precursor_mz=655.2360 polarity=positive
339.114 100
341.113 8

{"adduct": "[2M+Na]+", "formula": "C17H20N2O2S", "precursor_ion": "C34H40N4NaO4S2+", "fragments": "339.114 C17H20N2NaO2S+", "instrument": "Bruker timsTOF Pro 2", "collision_energy": "40 eV", "ccs": "239.3"}
